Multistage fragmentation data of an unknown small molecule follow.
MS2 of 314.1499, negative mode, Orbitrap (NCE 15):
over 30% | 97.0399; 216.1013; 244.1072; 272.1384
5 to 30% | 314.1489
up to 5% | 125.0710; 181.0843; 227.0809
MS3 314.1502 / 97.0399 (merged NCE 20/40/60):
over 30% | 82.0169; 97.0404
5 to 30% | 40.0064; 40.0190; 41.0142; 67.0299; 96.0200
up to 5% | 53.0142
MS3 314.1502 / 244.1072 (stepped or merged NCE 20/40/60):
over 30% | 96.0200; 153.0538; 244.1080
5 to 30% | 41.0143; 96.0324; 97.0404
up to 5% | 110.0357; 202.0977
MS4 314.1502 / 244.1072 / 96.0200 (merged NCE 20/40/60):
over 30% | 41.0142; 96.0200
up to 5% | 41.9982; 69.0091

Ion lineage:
C17H20N3O3-, minus C13H15NO2 gives C4H5N2O-
C17H20N3O3-, minus C4H6O gives C13H14N3O2-
{"adduct": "[M-H]-", "formula": "C17H21N3O3", "smiles": "O=C(NC(Cc1ccccc1)C(=O)Nc1cc(C)on1)C(C)C"}
